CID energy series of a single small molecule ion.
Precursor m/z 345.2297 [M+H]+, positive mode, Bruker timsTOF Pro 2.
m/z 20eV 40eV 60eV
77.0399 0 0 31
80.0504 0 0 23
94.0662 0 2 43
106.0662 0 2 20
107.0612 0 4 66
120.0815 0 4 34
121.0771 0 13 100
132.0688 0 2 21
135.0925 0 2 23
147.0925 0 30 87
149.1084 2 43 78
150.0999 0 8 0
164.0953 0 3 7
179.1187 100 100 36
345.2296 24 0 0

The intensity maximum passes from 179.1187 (C10H15N2O+) at low energy to 121.0771 (C7H9N2+) at high energy.
{"fragments": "179.1187 C10H15N2O+; 149.1084 C9H13N2+; 147.0925 C9H11N2+; 135.0925 C8H11N2+; 132.0688 C8H8N2+; 121.0771 C7H9N2+; 120.0815 C8H10N+; 107.0612 C6H7N2+", "formula": "C19H28N4O2", "smiles": "COCCn1ncc2c1C(NC(=O)c1cc(CC(C)C)c[nH]1)CCC2"}
